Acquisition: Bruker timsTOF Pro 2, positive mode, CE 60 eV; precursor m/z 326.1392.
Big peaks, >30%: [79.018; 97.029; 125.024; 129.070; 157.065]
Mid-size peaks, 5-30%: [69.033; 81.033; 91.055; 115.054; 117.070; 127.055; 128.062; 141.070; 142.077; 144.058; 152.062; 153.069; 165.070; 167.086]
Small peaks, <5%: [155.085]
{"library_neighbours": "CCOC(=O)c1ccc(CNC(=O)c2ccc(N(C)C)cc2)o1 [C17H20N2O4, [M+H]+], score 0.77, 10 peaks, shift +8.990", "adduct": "[M+H]+", "neutral_mass": "325.1314", "candidate_formulas": "C12H19N7O2S (-0.5 ppm), C19H19NO4 (+1.6 ppm), C17H21F2NOS (+2.3 ppm), C10H24N5O3PS (-5.6 ppm); 45 CHNOPSFCl formulas within 10 ppm", "formula": "C19H19NO4", "smiles": "O=C(O)c1ccc(CNC(=O)C2CC23CCCc2ccccc23)o1"}
